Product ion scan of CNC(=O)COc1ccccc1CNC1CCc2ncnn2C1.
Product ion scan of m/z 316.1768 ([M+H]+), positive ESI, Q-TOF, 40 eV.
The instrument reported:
72.045 141 C3H6NO+
77.039 45 C6H5+
79.056 49 C6H7+
91.055 122 C7H7+
93.070 25 C7H9+
107.050 999 C7H7O+
109.066 131 C7H9O+
119.050 33 C8H7O+
121.065 267 C8H9O+
134.060 44 C8H8NO+
135.067 30 C6H7N4+
139.099 35 C6H11N4+
147.044 93 C9H7O2+
149.060 22 C9H9O2+
150.092 162 C9H12NO+
178.087 157 C10H12NO2+
